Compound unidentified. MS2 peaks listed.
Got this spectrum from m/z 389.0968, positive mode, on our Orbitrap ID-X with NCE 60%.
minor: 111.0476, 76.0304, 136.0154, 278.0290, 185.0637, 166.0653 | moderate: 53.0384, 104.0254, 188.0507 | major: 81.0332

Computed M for [M+H]+: 389.0968 - 1.0073 = 388.0895
Accurate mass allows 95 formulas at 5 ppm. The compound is C19H17FN2O4S (+0.6 ppm, 12 rings plus double bonds).
Interpreting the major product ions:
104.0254 C7H4O+, loss of C12H14FN2O3S
81.0332 C5H5O+, loss of C14H13FN2O3S
53.0384 C4H5+, loss of C15H13FN2O4S
Parts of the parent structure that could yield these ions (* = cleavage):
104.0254 *C(=O)c1cccc(*)c1
81.0332 *Cc1ccco1
Final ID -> CN(Cc1ccco1)C(=O)c1cccc(S(=O)(=O)Nc2ccccc2F)c1 | C19H17FN2O4S
